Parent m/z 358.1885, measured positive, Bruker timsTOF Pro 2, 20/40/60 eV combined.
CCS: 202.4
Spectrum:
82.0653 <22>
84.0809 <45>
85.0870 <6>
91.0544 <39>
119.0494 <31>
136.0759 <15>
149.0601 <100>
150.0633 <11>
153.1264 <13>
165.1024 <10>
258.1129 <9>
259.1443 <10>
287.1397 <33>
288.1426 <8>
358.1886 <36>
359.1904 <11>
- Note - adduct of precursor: [M+H]+
- Which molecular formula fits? C18H23N5O3
- Propose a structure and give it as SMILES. Cc1c(C(=O)NC(C)c2ccc3c(c2)OCO3)nnn1C1CCNCC1
